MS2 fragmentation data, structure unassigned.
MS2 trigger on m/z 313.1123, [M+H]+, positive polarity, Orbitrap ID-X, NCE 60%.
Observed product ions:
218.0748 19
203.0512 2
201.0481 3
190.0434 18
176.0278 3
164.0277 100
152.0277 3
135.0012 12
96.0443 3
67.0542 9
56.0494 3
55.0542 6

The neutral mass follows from [M+H]+ as 313.1123 - 1.0073 = 312.1050 Da.
23 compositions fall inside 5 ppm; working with C16H16N4OS (+1.7 ppm; RDBE 11).
Fragment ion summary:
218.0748 C11H12N3S+, loss of C5H5NO
190.0434 C9H8N3S+, loss of C7H9NO
164.0277 C7H6N3S+, loss of C9H11NO
135.0012 C6H3N2S+, loss of C10H14N2O
96.0443 C5H6NO+, loss of C11H11N3S
67.0542 C5H7+, loss of C11H10N4OS
55.0542 C4H7+, loss of C12H10N4OS
Which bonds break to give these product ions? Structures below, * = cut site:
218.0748 *CC1CCN(c2ncnc3sccc23)C1
190.0434 *CCN(C*)c1ncnc2sccc12
135.0012 *c1ncnc2sccc12
96.0443 *Oc1ccccn1
Identified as c1ccc(OCC2CCN(c3ncnc4sccc34)C2)nc1 (molecular formula C16H16N4OS).
